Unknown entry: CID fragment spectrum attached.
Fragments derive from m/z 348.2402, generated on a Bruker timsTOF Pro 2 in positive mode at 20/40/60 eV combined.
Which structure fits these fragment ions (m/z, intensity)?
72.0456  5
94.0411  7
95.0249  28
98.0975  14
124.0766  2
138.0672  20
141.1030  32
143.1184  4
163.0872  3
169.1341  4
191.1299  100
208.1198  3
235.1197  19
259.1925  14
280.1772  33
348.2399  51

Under [M+H]+, neutral M equals 348.2402 - 1.0073 = 347.2329 Da.
Formula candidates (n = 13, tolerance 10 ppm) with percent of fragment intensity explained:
C18H29N5O2 +2.3 ppm, 100%
C16H34N3O3P -2.5 ppm, 99%
C17H34ClN3O2 -3.0 ppm, 98%
Top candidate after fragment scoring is C18H29N5O2 at +2.3 ppm with RDBE 7.
Top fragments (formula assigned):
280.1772 C13H22N5O2+, loss of C5H8
259.1925 C15H23N4+, loss of C3H7NO2
235.1197 C11H15N4O2+, loss of C7H15N
191.1299 C10H15N4+, loss of C8H15NO2
141.1030 C7H13N2O+, loss of C11H17N3O
138.0672 C6H8N3O+, loss of C12H22N2O
95.0249 C4H3N2O+, loss of C14H27N3O
Cleaved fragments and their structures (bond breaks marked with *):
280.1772 *n1nccc1C(=O)N1CCN(C(=O)N(C)C)CC1(C)C
235.1197 *C(=O)N1CCN(C(=O)c2ccnn2*)C(C)(C)C1
95.0249 *C(=O)c1ccnn1*
Answer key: 4-(1-cyclopentyl-1H-pyrazole-5-carbonyl)-N,N,3,3-tetramethylpiperazine-1-carboxamide (C18H29N5O2); SMILES CN(C)C(=O)N1CCN(C(=O)c2ccnn2C2CCCC2)C(C)(C)C1
